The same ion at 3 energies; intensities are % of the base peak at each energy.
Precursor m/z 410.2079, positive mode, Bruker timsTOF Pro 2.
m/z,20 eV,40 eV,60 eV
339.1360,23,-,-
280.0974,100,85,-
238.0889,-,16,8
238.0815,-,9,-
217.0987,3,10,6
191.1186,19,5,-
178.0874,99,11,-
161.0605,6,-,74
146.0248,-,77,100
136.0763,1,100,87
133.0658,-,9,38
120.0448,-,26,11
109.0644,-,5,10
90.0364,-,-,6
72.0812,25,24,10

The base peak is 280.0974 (C17H14NO3+) when the collision energy is low and 146.0248 (C8H4NO2+) when it is high.
adduct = [M+H]+
fragments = 339.1360 C19H19N2O4+, 280.0974 C17H14NO3+, 191.1186 C11H15N2O+, 178.0874 C10H12NO2+, 161.0605 C10H9O2+, 146.0248 C8H4NO2+, 136.0763 C8H10NO+, 133.0658 C9H9O+
formula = C23H27N3O4
smiles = COc1ccc(C(CC(=O)Nc2ccccc2C(=O)N2CCCC2)NC(C)=O)cc1
